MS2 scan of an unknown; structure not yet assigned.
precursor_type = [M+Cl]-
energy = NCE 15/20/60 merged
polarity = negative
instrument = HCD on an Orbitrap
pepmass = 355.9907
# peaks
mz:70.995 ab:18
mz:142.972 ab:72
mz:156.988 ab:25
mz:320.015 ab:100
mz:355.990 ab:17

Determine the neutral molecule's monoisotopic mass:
321.0226
What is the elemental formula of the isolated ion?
C15H12Cl2NO3S-
Deduce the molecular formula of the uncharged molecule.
C15H12ClNO3S
What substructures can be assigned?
amide, thioether, benzene ring, aryl chloride
Structure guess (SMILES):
O=C(CSc1ccc(Cl)cc1)Nc1ccc2c(c1)OCO2
